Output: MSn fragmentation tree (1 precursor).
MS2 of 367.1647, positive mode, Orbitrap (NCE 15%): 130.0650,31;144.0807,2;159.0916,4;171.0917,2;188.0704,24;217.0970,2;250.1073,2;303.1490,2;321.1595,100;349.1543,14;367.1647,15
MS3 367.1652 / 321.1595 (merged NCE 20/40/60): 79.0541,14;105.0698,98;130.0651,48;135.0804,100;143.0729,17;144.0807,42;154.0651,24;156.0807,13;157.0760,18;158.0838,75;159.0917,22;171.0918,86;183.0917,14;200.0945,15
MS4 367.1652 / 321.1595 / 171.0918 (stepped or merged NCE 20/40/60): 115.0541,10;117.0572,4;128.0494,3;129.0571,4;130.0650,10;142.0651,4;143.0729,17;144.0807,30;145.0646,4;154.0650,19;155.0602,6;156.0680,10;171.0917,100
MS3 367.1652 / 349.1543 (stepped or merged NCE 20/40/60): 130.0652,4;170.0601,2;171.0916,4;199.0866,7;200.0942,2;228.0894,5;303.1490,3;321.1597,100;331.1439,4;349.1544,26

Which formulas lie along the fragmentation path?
C21H23N2O4+, minus CH2O2 gives C20H21N2O2+, minus C9H10O2 gives C11H11N2+
C21H23N2O4+, minus H2O gives C21H21N2O3+
Adduct	[M+H]+
Formula	C21H22N2O4
Smiles	Cc1ccc(C)c(OCC(=O)NC(Cc2c[nH]c3ccccc23)C(=O)O)c1
Name	2-[2-(2,5-dimethylphenoxy)acetamido]-3-(1H-indol-3-yl)propanoicacid
